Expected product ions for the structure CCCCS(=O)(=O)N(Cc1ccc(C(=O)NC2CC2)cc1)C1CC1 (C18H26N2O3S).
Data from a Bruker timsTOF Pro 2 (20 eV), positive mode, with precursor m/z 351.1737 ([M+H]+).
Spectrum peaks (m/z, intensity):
mz <- c(294.117, 172.076, 296.116, 351.175, 174.090, 144.045)
intensity <- c(100, 28, 6, 4, 2, 2)
Ion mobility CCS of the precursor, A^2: 195.0
